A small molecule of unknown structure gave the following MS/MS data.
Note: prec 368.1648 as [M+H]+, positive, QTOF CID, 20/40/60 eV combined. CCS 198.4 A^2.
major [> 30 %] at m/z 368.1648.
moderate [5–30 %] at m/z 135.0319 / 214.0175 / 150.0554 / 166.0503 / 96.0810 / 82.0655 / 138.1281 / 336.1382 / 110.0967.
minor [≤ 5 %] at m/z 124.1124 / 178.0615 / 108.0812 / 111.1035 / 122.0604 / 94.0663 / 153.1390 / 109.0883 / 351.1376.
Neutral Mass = 367.1566
Precursor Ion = C17H26N3O4S+
Fragments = 214.0175 C8H8NO4S+, 150.0554 C8H8NO2+, 135.0319 C7H5NO2+, 96.0810 C6H10N+, 82.0655 C5H8N+
Formula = C17H25N3O4S
Rdbe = 7
Groups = methoxy, secondary amine, sulfonamide, carbamate, benzene ring, piperidine
Smiles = COC(=O)Nc1ccc(S(=O)(=O)N2CCC3(CCNCC3)CC2)cc1
